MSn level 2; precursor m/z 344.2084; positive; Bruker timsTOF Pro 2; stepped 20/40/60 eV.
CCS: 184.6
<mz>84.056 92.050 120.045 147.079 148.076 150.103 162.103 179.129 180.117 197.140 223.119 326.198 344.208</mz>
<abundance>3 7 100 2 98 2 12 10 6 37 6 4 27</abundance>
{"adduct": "[M+H]+", "formula": "C18H25N5O2", "smiles": "Cn1cnnc1C1CC(O)C(CNC(=O)c2cc[nH]c2C2CCC2)C1"}
